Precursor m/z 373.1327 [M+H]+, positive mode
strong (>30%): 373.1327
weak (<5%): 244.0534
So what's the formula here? C18H20N4O3S. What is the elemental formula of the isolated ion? C18H21N4O3S+. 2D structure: S(=O)(=O)(c1cccc(-c2cn3cccnc3n2)c1)N1CC(C)OC(C)C1. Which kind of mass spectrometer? Orbitrap ID-X. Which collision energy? NCE 20%.
